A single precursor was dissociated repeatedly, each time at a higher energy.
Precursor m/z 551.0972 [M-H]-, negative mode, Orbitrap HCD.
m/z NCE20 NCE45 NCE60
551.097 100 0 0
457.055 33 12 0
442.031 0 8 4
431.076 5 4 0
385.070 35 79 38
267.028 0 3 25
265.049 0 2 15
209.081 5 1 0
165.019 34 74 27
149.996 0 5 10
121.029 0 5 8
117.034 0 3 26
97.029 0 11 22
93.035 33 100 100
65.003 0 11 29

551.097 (C31H19O10-) is most intense at low collision energy but is overtaken by 93.035 (C6H5O-) at high collision energy.
Formula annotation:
C31H20O10
Compound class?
Biflavonoids and polyflavonoids
Enter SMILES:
c12cc(OC)cc(O)c1c(=O)c(-c1c(O)cc(O)c3c(=O)cc(-c4ccc(O)cc4)oc13)c(-c1ccc(O)cc1)o2
What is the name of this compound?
3-[5,7-dihydroxy-2-(4-hydroxyphenyl)-4-oxochromen-8-yl]-5-hydroxy-2-(4-hydroxyphenyl)-7-methoxychromen-4-one
